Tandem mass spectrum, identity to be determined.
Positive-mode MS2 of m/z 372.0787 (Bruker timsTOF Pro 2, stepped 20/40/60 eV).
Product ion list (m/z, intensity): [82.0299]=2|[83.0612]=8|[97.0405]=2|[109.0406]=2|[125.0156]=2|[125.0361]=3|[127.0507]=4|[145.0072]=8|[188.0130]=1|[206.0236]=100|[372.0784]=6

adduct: [M+H]+
formula: C15H18ClN3O4S
smiles: Cn1ncc(C(=O)O)c1S(=O)(=O)NC(C)(C)Cc1ccccc1Cl
